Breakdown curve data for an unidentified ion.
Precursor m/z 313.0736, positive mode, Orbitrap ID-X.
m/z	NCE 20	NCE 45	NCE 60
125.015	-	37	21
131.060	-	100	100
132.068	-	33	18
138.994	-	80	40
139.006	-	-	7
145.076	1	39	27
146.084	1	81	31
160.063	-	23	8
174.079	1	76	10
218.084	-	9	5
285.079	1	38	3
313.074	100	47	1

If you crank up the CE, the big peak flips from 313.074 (C17H14ClN2O2+) to 131.060 (C8H7N2+).
{"adduct": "[M+H]+", "fragments": "285.079 C16H14ClN2O+, 174.079 C10H10N2O+, 160.063 C9H8N2O+, 146.084 C9H10N2+, 145.076 C9H9N2+, 138.994 C7H4ClO+, 132.068 C8H8N2+, 131.060 C8H7N2+", "formula": "C17H13ClN2O2", "smiles": "Cc1nc2ccccc2n(CC(=O)c2ccc(Cl)cc2)c1=O"}
